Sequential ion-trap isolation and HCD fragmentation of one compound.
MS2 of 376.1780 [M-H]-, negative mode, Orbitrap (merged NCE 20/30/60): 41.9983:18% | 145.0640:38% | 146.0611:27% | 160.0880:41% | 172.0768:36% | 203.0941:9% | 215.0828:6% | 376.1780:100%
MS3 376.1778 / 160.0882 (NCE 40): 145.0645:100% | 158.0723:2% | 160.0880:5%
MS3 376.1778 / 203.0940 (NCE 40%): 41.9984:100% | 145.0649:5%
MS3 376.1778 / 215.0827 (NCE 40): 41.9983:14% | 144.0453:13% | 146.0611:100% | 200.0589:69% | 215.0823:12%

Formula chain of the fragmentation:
C21H22N5O2-, minus C12H12N2O2 gives C9H10N3-
C21H22N5O2-, minus C11H11NO gives C10H11N4O-
C21H22N5O2-, minus C9H11N3 gives C12H11N2O2-
formula: C21H23N5O2
smiles: Cc1nc2c(cc1C(=O)NC(C)c1ccc3c(c1)CCC(=O)N3)c(C)nn2C
